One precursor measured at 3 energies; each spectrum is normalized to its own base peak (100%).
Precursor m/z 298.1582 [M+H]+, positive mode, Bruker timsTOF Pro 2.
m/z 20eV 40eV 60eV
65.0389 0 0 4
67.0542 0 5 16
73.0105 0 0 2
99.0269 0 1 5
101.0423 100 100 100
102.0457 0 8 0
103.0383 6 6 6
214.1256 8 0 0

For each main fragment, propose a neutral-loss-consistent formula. 101.0423 C5H9S+; 67.0542 C5H7+. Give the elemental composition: C14H23N3O2S. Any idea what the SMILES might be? Cc1noc(C(NC2CCCSC2)C2CCOCC2)n1.
